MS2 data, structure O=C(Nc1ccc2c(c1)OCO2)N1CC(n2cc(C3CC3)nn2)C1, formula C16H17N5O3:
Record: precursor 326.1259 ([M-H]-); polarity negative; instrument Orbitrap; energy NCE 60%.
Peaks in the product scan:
weak [≤ 5 %]: m/z 41.014	66.034	76.019	81.045	134.024
medium [5–30 %]: m/z 41.998	132.008
strong [> 30 %]: m/z 108.056
